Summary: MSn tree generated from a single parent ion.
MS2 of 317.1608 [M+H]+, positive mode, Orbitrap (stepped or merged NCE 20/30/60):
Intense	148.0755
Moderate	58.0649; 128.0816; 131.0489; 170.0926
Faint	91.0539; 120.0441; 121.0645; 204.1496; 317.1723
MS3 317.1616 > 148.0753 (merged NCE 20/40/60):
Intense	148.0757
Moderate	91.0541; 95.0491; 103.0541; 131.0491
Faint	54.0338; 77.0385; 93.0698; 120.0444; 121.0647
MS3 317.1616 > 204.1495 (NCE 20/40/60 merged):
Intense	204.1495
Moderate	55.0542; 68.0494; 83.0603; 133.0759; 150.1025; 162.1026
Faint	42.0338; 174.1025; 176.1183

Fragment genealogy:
C16H21N4O3+ -(C7H11N3O2)-> C9H10NO+
Q: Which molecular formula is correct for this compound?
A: C16H20N4O3
Q: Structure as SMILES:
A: c1ccc2c(c1)OCCNC2c1nc(C(C)(C)NC(C)=O)no1
